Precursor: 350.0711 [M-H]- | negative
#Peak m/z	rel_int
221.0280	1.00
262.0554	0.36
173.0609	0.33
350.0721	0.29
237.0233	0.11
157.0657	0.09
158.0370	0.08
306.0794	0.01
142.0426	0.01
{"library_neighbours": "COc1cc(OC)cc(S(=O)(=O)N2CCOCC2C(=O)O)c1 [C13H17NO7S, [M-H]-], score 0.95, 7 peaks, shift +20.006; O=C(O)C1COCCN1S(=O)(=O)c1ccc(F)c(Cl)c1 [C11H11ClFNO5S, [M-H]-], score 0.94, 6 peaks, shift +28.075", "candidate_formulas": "C16H17NO6S (+2.0 ppm), C9H11F6N5O3 (+5.0 ppm), C11H15F2N5O4S (-8.3 ppm); 105 CHNOPSFCl formulas within 10 ppm", "formula": "C16H17NO6S", "fragments": "262.0554 C13H12NO3S-, 221.0280 C11H9O3S-, 157.0657 C11H9O-", "groups": "carboxylic acid, methoxy, sulfonamide, benzene ring, morpholine", "smiles": "COc1ccc(S(=O)(=O)N2CCOCC2C(=O)O)c2ccccc12", "instrument": "Bruker timsTOF Pro 2", "collision_energy": "20 eV", "ccs": "181.3"}
